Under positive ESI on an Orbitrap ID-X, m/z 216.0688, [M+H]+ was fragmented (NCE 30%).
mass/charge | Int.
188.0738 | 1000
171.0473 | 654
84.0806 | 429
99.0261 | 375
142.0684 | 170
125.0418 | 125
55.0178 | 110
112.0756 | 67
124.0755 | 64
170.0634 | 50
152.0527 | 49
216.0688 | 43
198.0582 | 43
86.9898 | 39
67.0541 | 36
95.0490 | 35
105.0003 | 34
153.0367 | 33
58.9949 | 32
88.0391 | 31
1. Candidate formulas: C9H13NO3S (-0.4 ppm), C10H6FN5 (+3.7 ppm), C9H11ClFN3 (-4.8 ppm); 6 CHNOPSFCl formulas within 5 ppm
2. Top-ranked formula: C9H13NO3S
3. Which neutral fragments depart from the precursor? CO (carbon monoxide) to 188.0738, CH3NO (formamide (or NH3 + CO)) to 171.0473
4. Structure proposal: O=C(O)C1CSC2(CCCC2)C(=O)N1
5. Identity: (8S)-10-OXO-6-THIA-9-AZASPIRO[4.5]DECANE-8-CARBOXYLIC ACID
